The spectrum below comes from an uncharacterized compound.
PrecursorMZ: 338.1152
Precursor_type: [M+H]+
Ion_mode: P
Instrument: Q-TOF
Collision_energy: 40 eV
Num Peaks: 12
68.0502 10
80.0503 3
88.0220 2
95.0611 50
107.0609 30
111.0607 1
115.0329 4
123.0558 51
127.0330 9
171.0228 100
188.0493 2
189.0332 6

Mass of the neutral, [M+H]+ basis: 338.1152 - 1.0073 = 337.1079 Da
Candidates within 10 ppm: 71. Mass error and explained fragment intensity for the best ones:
C9H20N7O3PS -2.0 ppm, 100%
C13H18F3N3O2S +2.2 ppm, 98%
C11H15N9O2S +2.9 ppm, 100%
C13H18F3N3O2S and C11H15N9O2S explain the fragments about equally well. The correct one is C13H18F3N3O2S (+2.2 ppm, RDBE 5).
Subformula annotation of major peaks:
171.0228 C6H7N2O2S+, loss of C7H12F3N
115.0329 C4H7N2S+, loss of C9H12F3NO2
Substructures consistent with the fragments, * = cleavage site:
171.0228 *S(=O)(=O)c1cnc2n1CCC2
Identified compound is N-[1-(trifluoromethyl)cyclohexyl]-5H,6H,7H-pyrrolo[1,2-a]imidazole-3-sulfonamide; C13H18F3N3O2S; O=S(=O)(NC1(C(F)(F)F)CCCCC1)c1cnc2n1CCC2
